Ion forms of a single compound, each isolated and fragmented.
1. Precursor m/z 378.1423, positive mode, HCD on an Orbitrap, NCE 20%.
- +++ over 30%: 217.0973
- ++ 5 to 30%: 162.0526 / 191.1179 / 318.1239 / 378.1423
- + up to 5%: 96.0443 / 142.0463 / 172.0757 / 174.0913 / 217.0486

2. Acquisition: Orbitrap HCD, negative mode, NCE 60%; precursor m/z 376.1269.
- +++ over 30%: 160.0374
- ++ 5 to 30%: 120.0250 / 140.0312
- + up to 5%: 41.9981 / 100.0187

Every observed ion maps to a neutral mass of 377.1350 from 378.1423 as [M+H]+; 377.1342 from 376.1269 as [M-H]-.
- Neutral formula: C19H18F3N3O2
- Product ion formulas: from the [M+H]+ precursor, 318.1239 C19H16N3O2+, 217.0973 C12H13N2O2+, 191.1179 C11H15N2O+, 162.0526 C7H7F3N+, 142.0463 C7H6F2N+
- SMILES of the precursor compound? O=C(NCC1CC(=O)N(c2ccccc2)C1)Nc1ccccc1C(F)(F)F
